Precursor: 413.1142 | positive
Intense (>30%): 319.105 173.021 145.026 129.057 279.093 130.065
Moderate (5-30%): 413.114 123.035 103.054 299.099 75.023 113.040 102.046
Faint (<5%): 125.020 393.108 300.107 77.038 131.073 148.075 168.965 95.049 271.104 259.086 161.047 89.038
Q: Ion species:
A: [M+H]+
Q: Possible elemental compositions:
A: C19H19F3N2O3S (+0.2 ppm), C12H23ClF2N2O9 (+2.2 ppm), C12H23Cl2N8O2P (+2.6 ppm); 121 CHNOPSFCl formulas within 5 ppm
Q: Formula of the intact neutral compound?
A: C19H19F3N2O3S
Q: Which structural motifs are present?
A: amide; aniline nitrogen; sulfonamide; benzene ring; trifluoromethyl
Q: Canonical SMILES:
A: c1cc(NC(=O)c2ccccc2C(F)(F)F)cc2c1N(S(=O)(=O)CC)CCC2
Q: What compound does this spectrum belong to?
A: N-[1-(ethanesulfonyl)-1,2,3,4-tetrahydroquinolin-6-yl]-2-(trifluoromethyl)benzamide
Q: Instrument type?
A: Orbitrap ID-X, MSn scans merged into one pseudo-MS2
Q: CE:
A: NCE 20/30/40/60 merged
